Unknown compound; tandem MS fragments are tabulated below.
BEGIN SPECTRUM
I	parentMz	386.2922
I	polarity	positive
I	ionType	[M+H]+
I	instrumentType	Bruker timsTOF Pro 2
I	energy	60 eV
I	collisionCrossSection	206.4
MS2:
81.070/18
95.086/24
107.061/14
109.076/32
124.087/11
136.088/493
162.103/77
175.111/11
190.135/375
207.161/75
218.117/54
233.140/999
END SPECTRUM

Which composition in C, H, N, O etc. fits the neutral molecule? C22H35N5O. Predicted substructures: aniline nitrogen; urea; piperidine; pyrimidine. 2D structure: CCc1cc(N2CCC(NC(=O)NC3CCCCC34CCCC4)CC2)ncn1.
